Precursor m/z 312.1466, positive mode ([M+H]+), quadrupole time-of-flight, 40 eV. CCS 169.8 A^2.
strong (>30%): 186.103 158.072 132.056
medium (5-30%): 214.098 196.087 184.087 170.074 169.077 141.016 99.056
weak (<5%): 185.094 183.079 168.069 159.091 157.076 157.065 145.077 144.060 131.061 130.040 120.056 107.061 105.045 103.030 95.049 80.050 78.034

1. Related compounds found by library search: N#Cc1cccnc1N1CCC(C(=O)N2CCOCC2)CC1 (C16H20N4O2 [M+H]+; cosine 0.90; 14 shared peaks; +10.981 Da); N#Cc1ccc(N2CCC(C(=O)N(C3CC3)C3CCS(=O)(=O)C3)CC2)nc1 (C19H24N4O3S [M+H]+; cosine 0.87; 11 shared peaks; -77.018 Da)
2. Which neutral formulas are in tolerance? C16H17N5O2 (+3.5 ppm), C10H19F2N5O4 (-3.8 ppm), C15H21NO6 (+7.8 ppm), C11H15F2N9 (-8.1 ppm); 28 CHNOPSFCl formulas within 10 ppm
3. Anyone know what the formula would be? C16H17N5O2
4. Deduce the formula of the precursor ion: C16H18N5O2+
5. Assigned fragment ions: 186.103 C11H12N3+, 158.072 C9H8N3+, 132.056 C7H6N3+
6. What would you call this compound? 1-(3-cyanopyridin-2-yl)-N-(5-methyl-1,2-oxazol-3-yl)piperidine-4-carboxamide
7. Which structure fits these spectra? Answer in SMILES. Cc1cc(NC(=O)C2CCN(c3ncccc3C#N)CC2)no1
